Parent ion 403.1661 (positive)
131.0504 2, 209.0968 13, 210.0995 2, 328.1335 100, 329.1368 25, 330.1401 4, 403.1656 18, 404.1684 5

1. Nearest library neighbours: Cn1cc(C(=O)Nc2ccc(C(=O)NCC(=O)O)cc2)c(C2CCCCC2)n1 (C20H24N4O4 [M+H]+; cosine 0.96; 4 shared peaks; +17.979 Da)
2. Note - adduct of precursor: [M+H]+
3. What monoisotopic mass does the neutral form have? 402.1580
4. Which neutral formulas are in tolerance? C17H28ClN4O3P (+0.2 ppm), C24H22N2O4 (+2.2 ppm), C14H23ClF4N6O (+7.5 ppm); 138 CHNOPSFCl formulas within 10 ppm
5. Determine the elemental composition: C24H22N2O4
6. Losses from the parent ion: C2H5NO2 (glycine) to 328.1335
7. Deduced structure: O=C(O)CNC(=O)c1ccc(NC(=O)c2ccccc2CCc2ccccc2)cc1
8. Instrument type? Bruker timsTOF Pro 2
9. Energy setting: 20 eV
10. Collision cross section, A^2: 204.5
